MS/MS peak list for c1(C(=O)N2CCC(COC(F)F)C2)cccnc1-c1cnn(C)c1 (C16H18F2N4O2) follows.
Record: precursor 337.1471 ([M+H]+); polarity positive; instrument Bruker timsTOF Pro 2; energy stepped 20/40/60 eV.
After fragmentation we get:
m/z (Th)	Relative intensity	Annotation
104.050	12
117.045	7	C7H5N2+
131.061	15	C8H7N2+
143.048	8
158.072	43	C9H8N3+
159.061	29
186.067	74	C10H8N3O+
337.148	100	C16H19F2N4O2+
Collision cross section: 173.7
